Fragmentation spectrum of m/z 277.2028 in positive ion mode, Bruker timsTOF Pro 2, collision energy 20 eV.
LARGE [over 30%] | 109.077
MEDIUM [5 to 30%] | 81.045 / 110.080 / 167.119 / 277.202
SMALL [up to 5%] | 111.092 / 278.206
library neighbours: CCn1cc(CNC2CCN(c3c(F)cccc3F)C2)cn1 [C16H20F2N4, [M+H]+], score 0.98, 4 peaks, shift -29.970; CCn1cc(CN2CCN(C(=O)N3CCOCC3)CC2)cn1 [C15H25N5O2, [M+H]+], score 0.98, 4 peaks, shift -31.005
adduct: [M+H]+
neutral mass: 276.1950
candidate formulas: C15H24N4O (+1.9 ppm), C12H25FN4O2 (-2.3 ppm), C15H32S2 (+3.6 ppm), C14H29ClN2O (-4.8 ppm), C8H21FN10 (+7.4 ppm); 7 CHNOPSFCl formulas within 10 ppm
formula: C15H24N4O
groups: amide, tertiary amine, pyrazole
name: 1-cyclopropanecarbonyl-4-[(1-ethyl-1H-pyrazol-5-yl)methyl]-1,4-diazepane
smiles: CCn1nccc1CN1CCCN(C(=O)C2CC2)CC1
